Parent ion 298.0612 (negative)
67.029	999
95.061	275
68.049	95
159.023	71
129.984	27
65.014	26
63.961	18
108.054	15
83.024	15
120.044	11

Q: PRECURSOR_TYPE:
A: [M-H]-
Q: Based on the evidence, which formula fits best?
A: C10H13N5O4S
Q: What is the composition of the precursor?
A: C10H12N5O4S-
Q: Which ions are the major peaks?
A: 159.023 C5H7N2O2S-; 95.061 C5H7N2-; 67.029 C3H3N2-
Q: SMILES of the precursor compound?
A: CCn1nccc1S(=O)(=O)Nc1cnn(C)c1C(=O)O
Q: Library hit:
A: 4-(1-ethyl-1H-pyrazole-5-sulfonamido)-1-methyl-1H-pyrazole-5-carboxylic acid
Q: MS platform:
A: Bruker timsTOF Pro 2
Q: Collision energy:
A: 60 eV
Q: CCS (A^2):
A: 168.2
